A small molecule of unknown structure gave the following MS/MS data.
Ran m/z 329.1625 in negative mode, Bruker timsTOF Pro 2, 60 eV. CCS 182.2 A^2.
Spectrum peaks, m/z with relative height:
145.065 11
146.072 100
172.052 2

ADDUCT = [M-H]-
FORMULA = C17H22N4O3
SMILES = CCn1c(NC(=O)C2CC(O)CN2C(C)=O)nc2cc(C)ccc21
